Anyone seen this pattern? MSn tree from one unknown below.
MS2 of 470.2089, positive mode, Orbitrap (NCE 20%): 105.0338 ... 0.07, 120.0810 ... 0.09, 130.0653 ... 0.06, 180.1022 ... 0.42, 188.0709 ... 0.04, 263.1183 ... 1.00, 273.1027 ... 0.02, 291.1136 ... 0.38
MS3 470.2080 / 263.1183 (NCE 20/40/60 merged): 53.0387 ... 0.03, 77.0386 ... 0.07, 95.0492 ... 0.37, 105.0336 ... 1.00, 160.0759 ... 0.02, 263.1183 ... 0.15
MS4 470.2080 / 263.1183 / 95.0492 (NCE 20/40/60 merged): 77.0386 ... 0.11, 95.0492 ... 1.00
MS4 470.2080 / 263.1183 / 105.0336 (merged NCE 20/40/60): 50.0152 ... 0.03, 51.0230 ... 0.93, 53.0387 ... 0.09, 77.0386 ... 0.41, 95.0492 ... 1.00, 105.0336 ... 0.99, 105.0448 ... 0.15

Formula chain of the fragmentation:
C28H28N3O4+, minus C11H13NO3 gives C17H15N2O+, minus C10H10N2 gives C7H5O+
{"adduct": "[M+H]+", "formula": "C28H27N3O4", "smiles": "COC(=O)C(Cc1ccccc1)NC(=O)C(Cc1c[nH]c2ccccc12)NC(=O)c1ccccc1"}
